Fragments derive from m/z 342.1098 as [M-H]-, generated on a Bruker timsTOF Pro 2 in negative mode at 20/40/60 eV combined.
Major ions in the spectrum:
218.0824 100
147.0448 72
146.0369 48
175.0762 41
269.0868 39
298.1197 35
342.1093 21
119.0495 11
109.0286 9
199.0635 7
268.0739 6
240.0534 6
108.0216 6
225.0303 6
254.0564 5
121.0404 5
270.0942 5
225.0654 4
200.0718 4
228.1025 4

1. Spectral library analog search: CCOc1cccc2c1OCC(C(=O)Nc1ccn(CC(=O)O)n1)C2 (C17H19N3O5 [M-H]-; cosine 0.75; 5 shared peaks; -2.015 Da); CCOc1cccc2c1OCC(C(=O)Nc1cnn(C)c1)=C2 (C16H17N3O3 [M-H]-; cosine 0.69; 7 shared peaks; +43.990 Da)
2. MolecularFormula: C17H17N3O5
3. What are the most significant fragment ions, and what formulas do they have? 218.0824 C12H12NO3-; 147.0448 C9H7O2-; 146.0369 C7H4N3O-
4. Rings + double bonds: 11
5. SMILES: CCOc1cccc2c1OCC(C(=O)Nc1ccn(CC(=O)O)n1)=C2
